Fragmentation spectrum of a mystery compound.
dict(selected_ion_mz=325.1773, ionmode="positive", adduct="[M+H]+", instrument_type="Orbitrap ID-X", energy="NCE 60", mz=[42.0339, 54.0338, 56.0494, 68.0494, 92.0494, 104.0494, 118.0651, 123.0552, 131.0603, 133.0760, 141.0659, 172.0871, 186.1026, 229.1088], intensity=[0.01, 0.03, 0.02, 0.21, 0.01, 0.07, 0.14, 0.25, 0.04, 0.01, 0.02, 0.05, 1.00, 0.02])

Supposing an [M+H]+ ion, M works out to 325.1773 - 1.0073 = 324.1700 Da.
Of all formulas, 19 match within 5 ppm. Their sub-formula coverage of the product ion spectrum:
C9H22ClFN10 -0.4 ppm, 85%
C17H20N6O +0.5 ppm, 99%
C9H24N8O3S +2.5 ppm, 69%
C14H21FN6O2 -3.0 ppm, 99%
C15H25N4O2P -4.6 ppm, 99%
Coverage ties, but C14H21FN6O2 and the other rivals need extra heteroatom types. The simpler C17H20N6O is right (+0.5 ppm; RDBE 11).
How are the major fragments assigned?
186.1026 C11H12N3+, loss of C6H9N3O
172.0871 C10H10N3+, loss of C7H11N3O
123.0552 C6H7N2O+, loss of C11H14N4
Fragment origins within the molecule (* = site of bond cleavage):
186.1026 *CCc1nnc(-c2ccccc2)n1C
172.0871 *Cc1nnc(-c2ccccc2)n1C
123.0552 *C(=O)c1cc(C)nn1C
Record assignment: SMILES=n1c(C)cc(C(=O)NCCc2nnc(-c3ccccc3)n2C)n1C; formula=C17H20N6O
